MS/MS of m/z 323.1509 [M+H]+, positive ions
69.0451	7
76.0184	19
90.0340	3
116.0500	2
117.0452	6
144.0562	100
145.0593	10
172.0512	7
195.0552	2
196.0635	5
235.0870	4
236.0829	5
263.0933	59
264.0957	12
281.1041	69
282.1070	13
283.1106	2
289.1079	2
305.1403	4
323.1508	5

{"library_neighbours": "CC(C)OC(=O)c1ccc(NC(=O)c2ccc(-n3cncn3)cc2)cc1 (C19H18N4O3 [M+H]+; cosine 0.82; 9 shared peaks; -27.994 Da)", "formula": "C18H18N4O2", "smiles": "CC(C)Oc1ccccc1NC(=O)c1cc(-n2cccn2)ccn1", "instrument": "Bruker timsTOF Pro 2", "collision_energy": "20/40/60 eV combined", "ccs": "176.4"}
